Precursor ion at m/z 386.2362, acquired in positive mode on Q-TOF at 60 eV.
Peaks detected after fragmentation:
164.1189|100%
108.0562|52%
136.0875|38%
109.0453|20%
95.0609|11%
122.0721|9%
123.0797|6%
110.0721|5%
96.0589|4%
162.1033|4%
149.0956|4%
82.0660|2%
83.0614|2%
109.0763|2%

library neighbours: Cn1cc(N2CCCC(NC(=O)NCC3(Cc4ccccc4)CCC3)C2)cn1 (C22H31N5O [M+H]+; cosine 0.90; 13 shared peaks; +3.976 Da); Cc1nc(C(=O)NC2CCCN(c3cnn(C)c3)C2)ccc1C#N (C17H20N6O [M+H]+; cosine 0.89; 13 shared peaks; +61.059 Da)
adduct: [M+H]+
candidate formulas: C19H33FN3O2P (-1.3 ppm), C21H28FN5O (+2.9 ppm), C22H37Cl2N (-3.6 ppm); 42 CHNOPSFCl formulas within 10 ppm
formula: C21H28FN5O
diagnostic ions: 109.0453 = fluorobenzyl
smiles: Cn1cc(N2CCCC(NC(=O)NC3(Cc4cccc(F)c4)CCC3)C2)cn1
